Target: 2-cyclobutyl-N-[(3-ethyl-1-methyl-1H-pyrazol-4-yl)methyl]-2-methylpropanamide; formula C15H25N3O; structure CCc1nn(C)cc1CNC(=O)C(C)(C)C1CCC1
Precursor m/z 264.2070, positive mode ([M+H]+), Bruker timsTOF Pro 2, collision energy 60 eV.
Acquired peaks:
[67.042:13] C4H5N+
[68.049:19] C4H6N+
[80.049:21] C5H6N+
[81.057:11] C5H7N+
[82.065:24] C5H8N+
[83.060:23] C4H7N2+
[94.065:12] C6H8N+
[95.061:42] C5H7N2+
[107.061:17] C6H7N2+
[108.068:13] C6H8N2+
[109.076:14] C6H9N2+
[123.092:100] C7H11N2+
CCS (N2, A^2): 170.0
